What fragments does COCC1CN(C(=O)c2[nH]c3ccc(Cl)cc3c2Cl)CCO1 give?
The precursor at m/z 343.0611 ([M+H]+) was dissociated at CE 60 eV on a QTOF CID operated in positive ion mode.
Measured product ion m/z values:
  100.0765 0.07 "C5H10NO+"
  132.1021 0.05 "C6H14NO2+"
  149.0029 0.02 "C8H4ClN+"
  156.9612 1.00
  183.9726 0.72 "C8H4Cl2N+"
  211.9675 0.18 "C9H4Cl2NO+"
